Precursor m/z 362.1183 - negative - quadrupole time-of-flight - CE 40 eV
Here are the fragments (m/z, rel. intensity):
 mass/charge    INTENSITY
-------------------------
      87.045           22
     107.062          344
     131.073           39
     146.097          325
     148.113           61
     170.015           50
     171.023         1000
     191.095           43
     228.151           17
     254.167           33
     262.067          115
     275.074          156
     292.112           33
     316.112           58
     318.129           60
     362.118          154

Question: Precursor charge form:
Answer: [M-H]-
Question: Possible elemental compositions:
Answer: C17H21N3O4S (+0.8 ppm), C12H24F3N3O2S2 (-1.7 ppm), C17H18FN3O5 (+7.0 ppm); 92 CHNOPSFCl formulas within 10 ppm
Question: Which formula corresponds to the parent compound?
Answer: C17H21N3O4S
Question: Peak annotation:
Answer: 262.067 C12H12N3O2S-, 171.023 C6H7N2O2S-, 148.113 C10H14N-, 146.097 C10H12N-, 107.062 C6H7N2-
Question: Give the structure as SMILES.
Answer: CCC(Cc1ccc(NS(=O)(=O)c2cnc3n2CCC3)cc1)C(=O)O
